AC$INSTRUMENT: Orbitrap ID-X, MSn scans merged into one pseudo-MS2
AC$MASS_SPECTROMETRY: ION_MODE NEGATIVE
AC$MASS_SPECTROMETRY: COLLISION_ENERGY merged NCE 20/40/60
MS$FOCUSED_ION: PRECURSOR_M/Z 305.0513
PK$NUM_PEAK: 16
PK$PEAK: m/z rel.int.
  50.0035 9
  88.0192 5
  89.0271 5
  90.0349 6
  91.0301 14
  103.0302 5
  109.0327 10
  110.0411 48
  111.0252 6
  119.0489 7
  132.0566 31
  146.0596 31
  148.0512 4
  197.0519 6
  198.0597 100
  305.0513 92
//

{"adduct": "[M-H]-", "neutral_mass": "306.0587", "candidate_formulas": "C13H11FN4O2S (-0.3 ppm), C11H14O10 (-0.4 ppm), C7H17Cl2FN6S (-3.5 ppm), C11H18Cl2F2O3 (-5.0 ppm); 38 CHNOPSFCl formulas within 5 ppm", "formula": "C13H11FN4O2S", "fragments": "132.0566 C7H6N3-; 119.0489 C6H5N3-; 110.0411 C6H5FN-; 103.0302 C6H3N2-; 90.0349 C6H4N-; 88.0192 C6H2N-", "groups": "aniline nitrogen, sulfonamide, benzene ring, pyridine, aryl fluoride", "smiles": "Cc1nnc2ccc(S(=O)(=O)Nc3ccc(F)cc3)cn12"}
